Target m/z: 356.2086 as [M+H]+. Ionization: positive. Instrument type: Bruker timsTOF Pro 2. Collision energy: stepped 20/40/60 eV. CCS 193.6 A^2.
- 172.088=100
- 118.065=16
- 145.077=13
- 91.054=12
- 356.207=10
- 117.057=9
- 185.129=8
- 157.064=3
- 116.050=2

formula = C19H25N5O2
diagnostic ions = 91.054 = benzyl/tropylium
smiles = CC(NCC(O)CC1(C#N)CCOCC1)c1ccc(-n2cncn2)cc1
